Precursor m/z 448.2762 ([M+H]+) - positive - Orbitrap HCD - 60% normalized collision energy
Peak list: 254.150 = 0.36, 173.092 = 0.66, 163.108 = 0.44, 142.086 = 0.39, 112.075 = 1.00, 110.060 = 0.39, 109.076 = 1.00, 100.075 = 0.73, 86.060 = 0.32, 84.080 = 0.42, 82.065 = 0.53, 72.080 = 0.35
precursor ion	C19H38N5O7+
fragments	173.092 C7H13N2O3+, 163.108 C6H15N2O3+, 142.086 C7H12NO2+, 112.075 C6H10NO+, 109.076 C6H9N2+, 100.075 C5H10NO+, 84.080 C5H10N+, 82.065 C5H8N+
formula	C19H37N5O7
class	Carbohydrates and carbohydrate conjugates
np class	Carbohydrates / Polyols / Amino cyclitols
groups	alcohol, primary amine, secondary amine
smiles	CNC1C(O)C(OC2C(N)CC(N)C(OC3OC(CN)=CCC3N)C2O)OCC1(C)O
name	sisomicin
